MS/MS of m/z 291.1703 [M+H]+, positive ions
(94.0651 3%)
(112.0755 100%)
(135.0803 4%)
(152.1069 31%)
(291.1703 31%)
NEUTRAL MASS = 290.1630
CANDIDATE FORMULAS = C16H22N2O3 (-0.1 ppm), C14H24F2N2S (+0.7 ppm), C9H22N8OS (-2.4 ppm), C10H23N6O2P (+3.5 ppm), C11H22F4N2O2 (+4.4 ppm); 7 CHNOPSFCl formulas within 5 ppm
FORMULA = C16H22N2O3
SMILES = COc1cccc(CCNC(=O)C2CC3OCCC3N2)c1
NAME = rac-(3aR,5R,6aR)-N-[2-(3-methoxyphenyl)ethyl]-hexahydro-2H-furo[3,2-b]pyrrole-5-carboxamide
INSTRUMENT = Orbitrap ID-X
COLLISION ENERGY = NCE 20
